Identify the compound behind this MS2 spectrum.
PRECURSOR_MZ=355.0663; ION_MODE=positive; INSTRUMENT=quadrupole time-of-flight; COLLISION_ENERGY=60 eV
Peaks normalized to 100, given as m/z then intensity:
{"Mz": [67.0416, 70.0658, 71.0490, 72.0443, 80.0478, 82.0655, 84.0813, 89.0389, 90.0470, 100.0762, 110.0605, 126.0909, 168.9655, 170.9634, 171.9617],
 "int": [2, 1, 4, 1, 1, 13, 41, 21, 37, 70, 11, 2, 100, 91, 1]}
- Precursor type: [M+H]+
- Neutral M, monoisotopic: 354.0579
- m/z 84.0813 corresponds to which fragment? C5H10N+
- Anyone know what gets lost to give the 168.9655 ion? C8H14N2O3
- Based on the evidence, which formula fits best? C15H19BrN2O3
- Count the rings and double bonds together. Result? 7
- Substructure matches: amide, alcohol, benzene ring, piperidine, aryl bromide
- SMILES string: C(NC(=O)C1(O)CCCN(C(C)=O)C1)c1cccc(Br)c1
